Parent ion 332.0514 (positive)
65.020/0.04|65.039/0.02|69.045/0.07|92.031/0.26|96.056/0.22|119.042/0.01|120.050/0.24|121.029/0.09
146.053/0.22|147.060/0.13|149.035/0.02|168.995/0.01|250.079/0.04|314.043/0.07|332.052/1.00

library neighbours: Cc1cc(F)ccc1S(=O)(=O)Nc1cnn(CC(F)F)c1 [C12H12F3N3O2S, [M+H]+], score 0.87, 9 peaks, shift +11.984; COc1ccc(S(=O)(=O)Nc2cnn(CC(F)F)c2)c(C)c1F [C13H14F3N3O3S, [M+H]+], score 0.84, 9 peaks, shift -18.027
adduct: [M+H]+
candidate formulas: C12H17ClF3NS2 (-0.5 ppm), C12H11F2N3O4S (+0.9 ppm), C8H16ClFN5O2PS (+1.9 ppm); 93 CHNOPSFCl formulas within 10 ppm
formula: C12H11F2N3O4S
fragments: 146.053 C5H6F2N3+, 121.029 C7H5O2+, 96.056 C4H6N3+
groups: carboxylic acid, sulfonamide, benzene ring, pyrazole
smiles: O=C(O)c1ccc(S(=O)(=O)Nc2cnn(CC(F)F)c2)cc1
instrument: Bruker timsTOF Pro 2
collision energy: stepped 20/40/60 eV
ccs: 176.4
